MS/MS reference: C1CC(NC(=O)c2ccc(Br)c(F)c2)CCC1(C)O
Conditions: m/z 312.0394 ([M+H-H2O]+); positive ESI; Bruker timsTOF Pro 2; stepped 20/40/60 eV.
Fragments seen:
Ion m/z  Rel. Int.
95.086  100
312.039  38
67.054  18
217.962  17
200.936  15
172.940  8
93.070  8
91.054  3
77.039  2
Collision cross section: 161.0
